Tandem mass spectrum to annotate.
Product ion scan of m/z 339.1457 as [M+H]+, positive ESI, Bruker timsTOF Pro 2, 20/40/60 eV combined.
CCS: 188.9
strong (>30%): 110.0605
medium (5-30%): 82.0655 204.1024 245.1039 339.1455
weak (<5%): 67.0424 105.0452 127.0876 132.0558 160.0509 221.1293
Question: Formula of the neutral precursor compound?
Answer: C18H18N4O3
Question: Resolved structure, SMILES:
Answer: N#Cc1c[nH]c(C(=O)NC2CC(=O)N(CCOc3ccccc3)C2)c1
